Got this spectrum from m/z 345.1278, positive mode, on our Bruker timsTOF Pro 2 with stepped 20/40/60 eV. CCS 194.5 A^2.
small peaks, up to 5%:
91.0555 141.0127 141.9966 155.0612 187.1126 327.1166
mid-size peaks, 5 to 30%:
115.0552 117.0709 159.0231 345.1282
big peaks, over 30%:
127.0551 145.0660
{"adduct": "[M+H]+", "neutral_mass": "344.1195", "precursor_ion": "C18H21N2O3S+", "fragments": "145.0660 C10H9O+, 127.0551 C10H7+, 117.0709 C9H9+", "diagnostic_ions": "91.0555 = benzyl/tropylium", "formula": "C18H20N2O3S", "rdbe": "10", "groups": "carboxylic acid; amide; benzene ring; thiazole", "smiles": "CC(C)c1ccc(C2CC2C(=O)NCc2nc(C(=O)O)cs2)cc1"}
